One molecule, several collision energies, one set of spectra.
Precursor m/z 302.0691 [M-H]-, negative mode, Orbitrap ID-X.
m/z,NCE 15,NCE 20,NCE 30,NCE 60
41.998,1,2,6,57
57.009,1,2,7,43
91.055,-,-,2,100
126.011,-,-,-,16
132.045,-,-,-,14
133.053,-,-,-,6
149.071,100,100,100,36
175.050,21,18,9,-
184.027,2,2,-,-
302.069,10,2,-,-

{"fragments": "91.055 C7H7-; 57.009 CHN2O-; 41.998 CNO-", "formula": "C15H14ClN3O2", "smiles": "O=C(Cc1ccccc1)NNC(=O)Nc1cccc(Cl)c1"}
